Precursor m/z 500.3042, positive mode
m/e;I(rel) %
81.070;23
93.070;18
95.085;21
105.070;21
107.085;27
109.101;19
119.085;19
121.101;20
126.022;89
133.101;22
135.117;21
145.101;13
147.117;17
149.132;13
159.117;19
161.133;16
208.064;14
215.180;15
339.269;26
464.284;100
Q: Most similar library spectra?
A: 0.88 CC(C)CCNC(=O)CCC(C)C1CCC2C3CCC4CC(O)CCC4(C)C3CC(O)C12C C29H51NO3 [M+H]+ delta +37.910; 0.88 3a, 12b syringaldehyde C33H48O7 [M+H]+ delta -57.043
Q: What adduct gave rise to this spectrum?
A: [M+H]+
Q: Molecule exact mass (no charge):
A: 499.2968
Q: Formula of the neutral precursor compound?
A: C26H45NO6S
Q: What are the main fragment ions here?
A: 464.284 C26H42NO4S+, 126.022 C2H8NO3S+, 107.085 C8H11+
Q: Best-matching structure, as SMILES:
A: CC(CCC(=O)NCCS(=O)(=O)O)C1CCC2C3CCC4CC(O)CCC4(C)C3CC(O)C12C
Q: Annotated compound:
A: Taurodeoxycholic acid
Q: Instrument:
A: Orbitrap ID-X
Q: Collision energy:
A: merged NCE 15/20/30/60
